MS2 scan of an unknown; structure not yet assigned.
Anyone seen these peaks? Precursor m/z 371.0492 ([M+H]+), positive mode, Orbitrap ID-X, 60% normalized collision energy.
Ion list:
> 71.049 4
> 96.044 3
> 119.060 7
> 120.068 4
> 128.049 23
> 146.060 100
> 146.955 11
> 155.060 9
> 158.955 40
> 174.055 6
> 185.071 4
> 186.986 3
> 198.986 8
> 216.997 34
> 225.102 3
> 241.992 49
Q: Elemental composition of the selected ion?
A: C17H16BrN4O+
Q: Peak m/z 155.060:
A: C10H7N2+
Q: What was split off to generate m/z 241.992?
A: C9H7N
Q: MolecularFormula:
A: C17H15BrN4O
Q: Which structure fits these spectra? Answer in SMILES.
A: O=C(c1ccc2ccccc2n1)N1CC(Cn2cc(Br)cn2)C1
